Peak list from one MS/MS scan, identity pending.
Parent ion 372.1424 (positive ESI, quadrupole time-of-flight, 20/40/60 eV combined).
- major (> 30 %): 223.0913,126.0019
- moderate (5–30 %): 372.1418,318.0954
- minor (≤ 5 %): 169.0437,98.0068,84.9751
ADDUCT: [M+H]+
FORMULA: C16H25N3O3S2
SMILES: Cc1nscc1C(=O)N1CCCC(N(C2CCC2)S(C)(=O)=O)CC1
